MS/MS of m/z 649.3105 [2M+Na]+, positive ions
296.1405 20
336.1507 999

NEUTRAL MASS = 313.1602
FORMULA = C15H21F2N3O2
INSTRUMENT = Bruker timsTOF Pro 2
COLLISION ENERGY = 60 eV
CCS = 254.3
